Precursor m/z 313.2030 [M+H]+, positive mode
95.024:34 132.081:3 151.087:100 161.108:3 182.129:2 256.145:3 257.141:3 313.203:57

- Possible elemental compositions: C10H26ClFN8 (+1.4 ppm), C18H24N4O (+2.3 ppm), C15H28N4OS (-8.5 ppm); 20 CHNOPSFCl formulas within 10 ppm
- Best-fit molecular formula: C18H24N4O
- Precursor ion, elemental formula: C18H25N4O+
- Can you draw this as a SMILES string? CN1CCN(C(=O)c2cnn(C(C)(C)C)c2)c2ccccc2C1
- Instrument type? Bruker timsTOF Pro 2
- CE: 20 eV
- CCS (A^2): 179.0
